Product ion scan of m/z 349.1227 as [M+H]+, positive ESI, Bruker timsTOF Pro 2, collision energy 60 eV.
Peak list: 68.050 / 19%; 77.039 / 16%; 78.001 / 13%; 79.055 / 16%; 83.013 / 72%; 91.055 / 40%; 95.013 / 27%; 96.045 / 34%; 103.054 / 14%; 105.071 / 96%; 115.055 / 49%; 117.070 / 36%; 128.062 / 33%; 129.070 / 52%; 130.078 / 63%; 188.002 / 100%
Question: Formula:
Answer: C17H20N2O4S
Question: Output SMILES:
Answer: c1(C(=O)N2CCC(c3ccccc3C)C2)coc(S(=O)(=O)NC)c1
Question: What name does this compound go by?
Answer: N-methyl-4-[3-(2-methylphenyl)pyrrolidine-1-carbonyl]furan-2-sulfonamide
